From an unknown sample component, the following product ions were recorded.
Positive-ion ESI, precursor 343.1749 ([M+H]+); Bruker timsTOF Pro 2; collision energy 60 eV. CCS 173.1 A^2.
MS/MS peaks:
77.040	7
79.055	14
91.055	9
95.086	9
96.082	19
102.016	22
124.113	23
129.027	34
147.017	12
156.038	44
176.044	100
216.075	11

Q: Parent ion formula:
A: C16H22F3N4O+
Q: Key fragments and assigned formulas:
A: 176.044 C6H5F3N3+, 124.113 C8H14N+, 96.082 C6H10N+
Q: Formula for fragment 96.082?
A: C6H10N+
Q: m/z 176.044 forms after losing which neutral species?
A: C10H17NO
Q: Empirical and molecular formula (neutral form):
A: C16H21F3N4O
Q: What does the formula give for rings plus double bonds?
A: 7
Q: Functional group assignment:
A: amide, pyrrolidine, pyrimidine, trifluoromethyl
Q: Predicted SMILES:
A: CCC(=O)N1CCCC1C1CCCN1c1nccc(C(F)(F)F)n1
Q: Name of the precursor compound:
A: 1-{1'-[4-(trifluoromethyl)pyrimidin-2-yl]-[2,2'-bipyrrolidin]-1-yl}propan-1-one
